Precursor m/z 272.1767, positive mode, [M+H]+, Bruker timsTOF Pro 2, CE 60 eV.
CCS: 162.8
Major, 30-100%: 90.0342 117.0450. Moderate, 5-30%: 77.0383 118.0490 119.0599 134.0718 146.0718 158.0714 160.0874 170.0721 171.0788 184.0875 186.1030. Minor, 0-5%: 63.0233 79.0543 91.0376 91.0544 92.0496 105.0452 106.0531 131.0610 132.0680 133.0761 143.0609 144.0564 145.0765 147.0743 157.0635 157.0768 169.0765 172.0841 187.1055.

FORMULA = C16H21N3O
GROUPS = aniline nitrogen, nitrile, pyridine, pyrrolidine
SMILES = Cc1nc(N2CCCC2C2CCCOC2)ccc1C#N
